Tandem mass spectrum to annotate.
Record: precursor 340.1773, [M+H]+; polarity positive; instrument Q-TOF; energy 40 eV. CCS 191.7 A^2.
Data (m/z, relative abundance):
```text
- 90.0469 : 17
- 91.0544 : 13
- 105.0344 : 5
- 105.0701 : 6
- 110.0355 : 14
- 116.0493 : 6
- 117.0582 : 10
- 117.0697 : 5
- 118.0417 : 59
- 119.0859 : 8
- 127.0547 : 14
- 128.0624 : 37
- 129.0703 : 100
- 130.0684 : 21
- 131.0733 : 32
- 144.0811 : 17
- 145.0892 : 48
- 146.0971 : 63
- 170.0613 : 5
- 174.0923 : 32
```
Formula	C18H21N5O2
Smiles	Cc1n[nH]nc1C(=O)N(Cc1ccc(C(=O)NC2CC2)cc1)C1CC1
